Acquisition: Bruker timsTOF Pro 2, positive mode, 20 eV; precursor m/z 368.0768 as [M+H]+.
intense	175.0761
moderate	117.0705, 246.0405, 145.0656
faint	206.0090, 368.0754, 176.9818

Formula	C17H15F2NO4S
Smiles	Fc1cc(F)ccc1S(=O)(=O)N1CCCC1c1ccc2c(c1)OCO2
Name	2-(1,3-dioxaindan-5-yl)-1-(2,4-difluorobenzenesulfonyl)pyrrolidine
